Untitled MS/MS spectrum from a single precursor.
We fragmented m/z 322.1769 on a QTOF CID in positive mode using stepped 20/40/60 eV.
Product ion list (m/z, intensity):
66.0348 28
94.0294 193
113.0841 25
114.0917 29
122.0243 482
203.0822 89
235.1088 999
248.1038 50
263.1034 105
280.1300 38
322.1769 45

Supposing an [M+H]+ ion, M works out to 322.1769 - 1.0073 = 321.1696 Da.
For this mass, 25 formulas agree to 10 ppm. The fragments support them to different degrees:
C9H23N9O2S +0.3 ppm, 75%
C16H23N3O4 +2.4 ppm, 99%
C14H25F2N3OS +3.1 ppm, 72%
C9H20FN9O3 +7.2 ppm, 69%
Record: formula C16H23N3O4; mass accuracy +2.4 ppm; RDBE 7; chosen by fragment support.
Peak-by-peak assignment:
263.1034 C13H15N2O4+, loss of C3H9N
235.1088 C12H15N2O3+, loss of C4H9NO
203.0822 C11H11N2O2+, loss of C5H13NO2
122.0243 C6H4NO2+, loss of C10H20N2O2
94.0294 C5H4NO+, loss of C11H20N2O3
Pieces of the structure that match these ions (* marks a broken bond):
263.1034 *Oc1cc(C(=O)N2CCCC2(COC)C(*)=O)ccn1
235.1088 *Oc1cc(C(=O)N2CCCC2(*)COC)ccn1
203.0822 *CCN(*)C(=O)c1ccnc(OC(C)C)c1
122.0243 *Oc1cc(C(*)=O)ccn1
Top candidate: 2-(methoxymethyl)-1-[2-(propan-2-yloxy)pyridine-4-carbonyl]pyrrolidine-2-carboxamide, C16H23N3O4, SMILES COCC1(C(N)=O)CCCN1C(=O)c1ccnc(OC(C)C)c1
